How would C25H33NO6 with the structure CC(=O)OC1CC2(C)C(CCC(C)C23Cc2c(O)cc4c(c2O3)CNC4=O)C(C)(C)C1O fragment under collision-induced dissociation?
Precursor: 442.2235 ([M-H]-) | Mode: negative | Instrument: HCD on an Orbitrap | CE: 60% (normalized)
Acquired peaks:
400.2116: 80 [C23H30NO5-] | 382.2009: 89 [C23H28NO4-] | 356.2221: 115 [C22H30NO3-] | 209.0322: 72 | 177.0430: 999 [C9H7NO3-] | 176.0351: 329 [C9H6NO3-] | 175.0269: 45 [C9H5NO3-] | 163.0276: 86 [C8H5NO3-] | 149.0480: 79 [C8H7NO2-] | 148.0402: 420 [C8H6NO2-] | 135.0311: 44 | 59.0135: 118 [C2H3O2-]
